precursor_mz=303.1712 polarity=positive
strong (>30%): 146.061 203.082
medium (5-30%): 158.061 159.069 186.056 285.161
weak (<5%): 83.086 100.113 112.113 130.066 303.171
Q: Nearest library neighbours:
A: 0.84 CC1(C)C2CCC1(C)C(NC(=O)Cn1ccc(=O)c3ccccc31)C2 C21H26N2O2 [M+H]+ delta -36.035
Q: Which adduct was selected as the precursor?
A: [M+H]+
Q: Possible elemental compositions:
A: C17H22N2O3 (+2.9 ppm), C15H24F2N2S (+3.6 ppm), C14H26ClF3O (+5.0 ppm), C13H26F3O2P (+5.5 ppm), C12H23ClN6O (+5.7 ppm); 22 CHNOPSFCl formulas within 10 ppm
Q: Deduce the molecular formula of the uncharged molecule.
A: C17H22N2O3
Q: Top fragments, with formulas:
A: 203.082 C11H11N2O2+; 158.061 C10H8NO+; 146.061 C9H8NO+
Q: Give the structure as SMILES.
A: CC(C)(O)C(C)(C)NC(=O)Cn1ccc(=O)c2ccccc21
Q: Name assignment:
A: N-(3-hydroxy-2,3-dimethylbutan-2-yl)-2-(4-oxo-1,4-dihydroquinolin-1-yl)acetamide
Q: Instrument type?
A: Bruker timsTOF Pro 2
Q: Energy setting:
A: 40 eV
Q: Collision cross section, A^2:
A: 175.2
